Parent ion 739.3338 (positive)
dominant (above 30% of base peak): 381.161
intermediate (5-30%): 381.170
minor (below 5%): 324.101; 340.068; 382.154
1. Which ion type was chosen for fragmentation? [2M+Na]+
2. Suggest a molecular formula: C15H21F3N6O
3. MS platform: Bruker timsTOF Pro 2
4. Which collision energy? 40 eV
5. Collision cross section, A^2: 255.9
